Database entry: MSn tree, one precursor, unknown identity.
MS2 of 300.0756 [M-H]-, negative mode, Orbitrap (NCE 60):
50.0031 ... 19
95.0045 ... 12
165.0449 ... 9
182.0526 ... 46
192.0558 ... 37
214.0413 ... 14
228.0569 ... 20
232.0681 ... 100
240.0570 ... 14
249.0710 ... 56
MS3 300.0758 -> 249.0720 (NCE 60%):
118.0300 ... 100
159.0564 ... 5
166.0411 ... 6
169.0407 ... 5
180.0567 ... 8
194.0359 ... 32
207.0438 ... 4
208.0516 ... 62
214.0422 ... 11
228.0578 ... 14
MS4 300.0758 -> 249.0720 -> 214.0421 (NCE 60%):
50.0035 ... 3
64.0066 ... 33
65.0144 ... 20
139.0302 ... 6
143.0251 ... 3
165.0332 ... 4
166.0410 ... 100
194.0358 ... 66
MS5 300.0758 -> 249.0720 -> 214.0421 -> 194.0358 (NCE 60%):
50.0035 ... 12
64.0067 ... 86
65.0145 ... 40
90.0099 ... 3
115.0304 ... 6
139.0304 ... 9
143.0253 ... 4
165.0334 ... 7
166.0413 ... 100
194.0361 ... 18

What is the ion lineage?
C13H10F4N3O- -(CHF2)-> C12H9F2N3O- -(CH4F)-> C11H5FN3O- -(FH)-> C11H4N3O-
Question: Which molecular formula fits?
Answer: C13H11F4N3O
Question: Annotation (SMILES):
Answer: Cc1nc(Nc2ccc(OC(F)F)cc2)cc(C(F)F)n1
